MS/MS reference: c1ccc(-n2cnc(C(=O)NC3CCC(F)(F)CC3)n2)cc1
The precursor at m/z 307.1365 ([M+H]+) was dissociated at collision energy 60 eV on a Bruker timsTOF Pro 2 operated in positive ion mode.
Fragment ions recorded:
peak_mz:
65.0391 77.0388 79.0544 90.0346 92.0505 99.0610 117.0457 172.0512
RA:
0.07 0.47 0.15 0.11 0.11 0.07 0.56 1.00
